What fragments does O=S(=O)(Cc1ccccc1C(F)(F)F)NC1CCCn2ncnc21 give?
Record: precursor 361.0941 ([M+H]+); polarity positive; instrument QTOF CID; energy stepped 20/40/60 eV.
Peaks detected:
109.046 [0.274], 119.030 [0.033], 122.072 [0.569], 139.037 [0.030], 159.043 [1.000] "C8H6F3+", 185.050 [0.040], 228.074 [0.048], 228.099 [0.054], 297.132 [0.075], 361.094 [0.708] "C14H16F3N4O2S+"
